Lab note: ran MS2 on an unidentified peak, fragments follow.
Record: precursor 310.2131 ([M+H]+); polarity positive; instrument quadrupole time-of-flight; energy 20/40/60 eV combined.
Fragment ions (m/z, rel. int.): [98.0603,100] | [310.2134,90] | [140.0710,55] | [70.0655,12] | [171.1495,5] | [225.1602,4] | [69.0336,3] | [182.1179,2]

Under [M+H]+, neutral M equals 310.2131 - 1.0073 = 309.2058 Da.
Note: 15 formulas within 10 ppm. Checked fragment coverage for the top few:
C16H27N3O3 +1.9 ppm, 100%
C10H28N7O2P +5.2 ppm, 68%
C9H24FN9O2 +6.9 ppm, 70%
C16H27N3O3 is favoured by the fragmentation data (+1.9 ppm; RDBE 5).
Top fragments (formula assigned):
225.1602 C12H21N2O2+, loss of C4H7NO
171.1495 C9H19N2O+, loss of C7H9NO2
140.0710 C7H10NO2+, loss of C9H18N2O
98.0603 C5H8NO+, loss of C11H20N2O2
70.0655 C4H8N+, loss of C12H20N2O3; pyrrolinium (proline/pyrrolidine immonium)
Hence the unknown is O=C1CCCN1CCC(=O)N1CCN(C2CCCC2O)CC1, corresponding to C16H27N3O3.
